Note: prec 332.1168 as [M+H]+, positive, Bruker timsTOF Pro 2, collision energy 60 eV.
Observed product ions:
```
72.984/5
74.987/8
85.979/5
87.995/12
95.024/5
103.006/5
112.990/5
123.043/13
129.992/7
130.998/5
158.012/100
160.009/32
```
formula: C17H18ClN3O2
smiles: CCOc1ccc(C2=CCN(c3cn[nH]c(=O)c3Cl)CC2)cc1
